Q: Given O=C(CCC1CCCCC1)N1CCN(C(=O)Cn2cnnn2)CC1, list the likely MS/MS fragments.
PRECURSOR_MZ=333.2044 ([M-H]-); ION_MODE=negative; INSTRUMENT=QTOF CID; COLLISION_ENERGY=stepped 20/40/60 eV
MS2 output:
<pre>
[137.097, 4] C9H13O-
[140.082, 3]
[154.124, 20] C9H16NO-
[168.139, 25] C10H18NO-
[180.139, 3] C11H18NO-
[221.168, 2]
[223.181, 100] C13H23N2O-
[278.186, 5]
[333.206, 8] C16H25N6O2-
</pre>
